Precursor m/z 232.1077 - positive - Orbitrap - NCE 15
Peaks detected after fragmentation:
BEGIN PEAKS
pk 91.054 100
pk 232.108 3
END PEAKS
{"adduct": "[M+H]+", "candidate_formulas": "C9H17ClF3N (+1.1 ppm), C12H13N3O2 (-1.5 ppm), C7H14ClN7 (+2.2 ppm), C7H13F4N3O (+4.1 ppm)", "formula": "C12H13N3O2", "class": "Benzene and substituted derivatives", "name": "isocarboxazid", "smiles": "Cc1cc(C(=O)NNCc2ccccc2)no1"}
